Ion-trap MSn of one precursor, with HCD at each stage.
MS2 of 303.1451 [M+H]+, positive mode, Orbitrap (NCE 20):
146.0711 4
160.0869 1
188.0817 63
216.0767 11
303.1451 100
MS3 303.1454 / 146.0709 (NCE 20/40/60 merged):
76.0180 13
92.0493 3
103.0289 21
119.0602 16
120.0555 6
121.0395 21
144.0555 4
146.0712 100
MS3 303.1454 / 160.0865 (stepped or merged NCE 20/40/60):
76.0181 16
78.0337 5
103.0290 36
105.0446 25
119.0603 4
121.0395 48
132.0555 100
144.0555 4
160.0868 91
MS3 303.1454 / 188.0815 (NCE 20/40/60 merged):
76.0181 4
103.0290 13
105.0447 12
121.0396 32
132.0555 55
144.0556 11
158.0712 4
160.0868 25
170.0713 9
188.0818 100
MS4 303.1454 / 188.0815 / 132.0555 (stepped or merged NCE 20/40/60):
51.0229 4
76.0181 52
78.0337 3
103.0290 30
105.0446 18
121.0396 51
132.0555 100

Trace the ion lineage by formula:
C15H19N4O3+, minus C7H11NO3 gives C8H8N3+
C15H19N4O3+, minus C6H9NO3 gives C9H10N3+
C15H19N4O3+, minus C5H9NO2 gives C10H10N3O+, minus C3H4O gives C7H6N3+
formula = C15H18N4O3
smiles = N#Cc1ccnc(N2CCOC(C(=O)N3CCOCC3)C2)c1
